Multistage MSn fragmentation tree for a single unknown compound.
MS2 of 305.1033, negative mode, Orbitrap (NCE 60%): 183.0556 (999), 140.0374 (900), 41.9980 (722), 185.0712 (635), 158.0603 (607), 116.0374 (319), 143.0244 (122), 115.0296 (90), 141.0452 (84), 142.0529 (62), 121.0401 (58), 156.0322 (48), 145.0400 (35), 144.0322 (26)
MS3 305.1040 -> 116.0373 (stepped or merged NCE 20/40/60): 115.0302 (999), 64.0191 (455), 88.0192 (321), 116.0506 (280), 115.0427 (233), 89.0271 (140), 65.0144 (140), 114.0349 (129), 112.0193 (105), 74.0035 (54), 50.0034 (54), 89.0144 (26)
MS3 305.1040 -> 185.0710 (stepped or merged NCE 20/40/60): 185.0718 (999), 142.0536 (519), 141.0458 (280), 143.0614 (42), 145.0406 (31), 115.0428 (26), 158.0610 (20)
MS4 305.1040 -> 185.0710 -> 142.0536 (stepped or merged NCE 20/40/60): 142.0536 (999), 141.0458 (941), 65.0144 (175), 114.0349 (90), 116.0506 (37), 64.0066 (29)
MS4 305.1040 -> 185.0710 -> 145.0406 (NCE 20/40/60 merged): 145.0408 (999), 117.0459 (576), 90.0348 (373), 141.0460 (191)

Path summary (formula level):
C17H13N4O2- -(C6H4N2O)-> C11H9N2O- -(C2H3O)-> C9H6N2-
C17H13N4O2- -(C6H4N2O)-> C11H9N2O- -(C3H4)-> C8H5N2O-
{"adduct": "[M-H]-", "formula": "C17H14N4O2", "smiles": "CC(=O)c1ccc2[nH]cc(C=NNC(=O)c3ccncc3)c2c1"}
